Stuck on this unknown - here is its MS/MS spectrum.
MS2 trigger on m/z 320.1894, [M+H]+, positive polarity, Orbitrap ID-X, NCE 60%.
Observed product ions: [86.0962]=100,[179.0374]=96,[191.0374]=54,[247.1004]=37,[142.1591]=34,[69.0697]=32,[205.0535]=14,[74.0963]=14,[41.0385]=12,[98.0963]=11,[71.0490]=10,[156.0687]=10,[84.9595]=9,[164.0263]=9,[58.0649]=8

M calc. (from [M+H]+): 320.1894 - 1.0073 = 319.1821 Da
Formula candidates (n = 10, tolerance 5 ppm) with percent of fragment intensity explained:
C13H23F2N5O2 +0.4 ppm, 96%
C15H29NO4S +1.2 ppm, 96%
C18H26ClN3 +1.9 ppm, 96%
C8H24ClF2N9 +3.1 ppm, 51%
C16H22FN5O +4.0 ppm, 95%
Tie-break: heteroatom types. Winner C18H26ClN3 (+1.9 ppm, RDBE 7); runner-up C13H23F2N5O2 needs more element kinds.
Working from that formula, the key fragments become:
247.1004 C14H16ClN2+, loss of diethylamine (C4H11N)
205.0535 C11H10ClN2+, loss of C7H17N
191.0374 C10H8ClN2+, loss of C8H19N
179.0374 C9H8ClN2+, loss of C9H19N
142.1591 C9H20N+, loss of C9H7ClN2
86.0962 C5H12N+, loss of C13H15ClN2
74.0963 C4H12N+, loss of C14H15ClN2
69.0697 C5H9+, loss of C13H18ClN3
41.0385 C3H5+, loss of C15H22ClN3
Fragment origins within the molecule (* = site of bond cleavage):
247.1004 *CCCC(C)Nc1ccnc2cc(Cl)ccc12
205.0535 *C(C)Nc1ccnc2cc(Cl)ccc12
191.0374 *C(*)Nc1ccnc2cc(Cl)ccc12
179.0374 *Nc1ccnc2cc(Cl)ccc12
Here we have Chloroquine, C18H26ClN3, whose SMILES is CCN(CC)CCCC(C)Nc1ccnc2cc(Cl)ccc12.
Name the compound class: Organoheterocyclic compounds > Quinolines and derivatives > Aminoquinolines and derivatives
